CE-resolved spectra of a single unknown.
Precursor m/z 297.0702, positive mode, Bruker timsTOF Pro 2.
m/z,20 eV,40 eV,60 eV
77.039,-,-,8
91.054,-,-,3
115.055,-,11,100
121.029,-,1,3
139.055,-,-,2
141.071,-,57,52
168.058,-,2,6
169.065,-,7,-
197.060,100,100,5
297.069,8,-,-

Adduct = [M+H]+
Fragments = 197.060 C13H9O2+; 141.071 C11H9+
Formula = C16H12N2O2S
Smiles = O=C(Nc1nccs1)c1ccc(Oc2ccccc2)cc1
